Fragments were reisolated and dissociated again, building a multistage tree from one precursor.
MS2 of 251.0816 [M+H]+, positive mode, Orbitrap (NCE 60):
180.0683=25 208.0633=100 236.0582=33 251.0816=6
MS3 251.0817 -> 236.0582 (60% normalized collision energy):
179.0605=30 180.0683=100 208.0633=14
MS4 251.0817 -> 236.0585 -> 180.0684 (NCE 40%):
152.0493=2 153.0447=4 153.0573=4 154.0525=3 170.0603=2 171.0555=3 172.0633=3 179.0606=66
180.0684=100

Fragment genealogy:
C15H11N2O2+ -(CH3)-> C14H8N2O2+ -(C2O2)-> C12H8N2+
formula	C15H10N2O2
np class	Alkaloids / Tryptophan alkaloids / Carboline alkaloids
smiles	COc1ccc2c3ccnc4ccc(=O)n(c2c1)c43
name	9-Methoxycanthin-6-one
